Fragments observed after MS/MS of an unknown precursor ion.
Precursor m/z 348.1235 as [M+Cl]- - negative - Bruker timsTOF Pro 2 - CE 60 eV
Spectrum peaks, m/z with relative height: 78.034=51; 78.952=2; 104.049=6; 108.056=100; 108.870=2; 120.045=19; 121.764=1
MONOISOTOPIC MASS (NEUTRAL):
313.1539
Precursor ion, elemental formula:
C16H19ClN5O2-
What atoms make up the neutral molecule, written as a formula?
C16H19N5O2
RDBE:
10
What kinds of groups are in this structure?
amide, pyridine, pyrimidine
SMILES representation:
Cc1nccc(NC2COCCC2NC(=O)c2ccncc2)n1
